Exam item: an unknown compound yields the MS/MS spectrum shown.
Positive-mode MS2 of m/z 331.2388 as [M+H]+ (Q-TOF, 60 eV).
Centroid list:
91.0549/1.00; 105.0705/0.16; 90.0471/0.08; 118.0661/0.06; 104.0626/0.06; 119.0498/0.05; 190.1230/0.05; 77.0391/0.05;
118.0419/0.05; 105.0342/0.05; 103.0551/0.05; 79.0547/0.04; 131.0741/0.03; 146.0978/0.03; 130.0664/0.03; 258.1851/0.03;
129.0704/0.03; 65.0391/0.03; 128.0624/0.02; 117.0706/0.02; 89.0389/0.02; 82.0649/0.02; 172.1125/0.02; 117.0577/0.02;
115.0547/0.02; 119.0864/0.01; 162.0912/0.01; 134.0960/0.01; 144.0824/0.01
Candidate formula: C20H30N2O2. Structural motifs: amide; tertiary amine; benzene ring; piperidine. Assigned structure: CN(C)Cc1ccc(C(=O)N2CCC(OC3CCCC3)CC2)cc1.
